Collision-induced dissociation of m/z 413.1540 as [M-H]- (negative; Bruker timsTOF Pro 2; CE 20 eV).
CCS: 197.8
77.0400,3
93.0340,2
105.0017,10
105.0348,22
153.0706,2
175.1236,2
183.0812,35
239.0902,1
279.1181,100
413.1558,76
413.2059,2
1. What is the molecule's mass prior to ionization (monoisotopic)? 414.1613
2. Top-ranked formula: C22H26N2O4S
3. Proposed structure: c1cccc(C(Oc2ccccc2)C(=O)NC2CCN(S(=O)(=O)C3CC3)CC2)c1
4. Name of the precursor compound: N-[1-(cyclopropanesulfonyl)piperidin-4-yl]-2-phenoxy-2-phenylacetamide
